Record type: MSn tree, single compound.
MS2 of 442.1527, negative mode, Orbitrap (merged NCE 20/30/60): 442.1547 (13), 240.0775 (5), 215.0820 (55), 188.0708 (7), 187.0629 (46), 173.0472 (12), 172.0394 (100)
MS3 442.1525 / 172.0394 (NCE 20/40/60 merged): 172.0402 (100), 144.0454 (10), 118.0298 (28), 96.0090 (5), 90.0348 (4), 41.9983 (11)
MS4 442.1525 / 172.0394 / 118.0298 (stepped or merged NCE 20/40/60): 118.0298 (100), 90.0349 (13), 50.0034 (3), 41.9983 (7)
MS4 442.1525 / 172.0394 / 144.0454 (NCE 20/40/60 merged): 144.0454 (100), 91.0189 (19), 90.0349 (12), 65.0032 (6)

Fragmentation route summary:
C24H20N5O4-, minus C14H14N4O2 gives C10H6NO2-, minus C3H2O gives C7H4NO-
C24H20N5O4-, minus C14H14N4O2 gives C10H6NO2-, minus CO gives C9H6NO-
ADDUCT: [M-H]-
FORMULA: C24H21N5O4
SMILES: Cn1nc(-c2ccccc2NC(=O)Cn2nc(-c3ccccc3OC)ccc2=O)ccc1=O
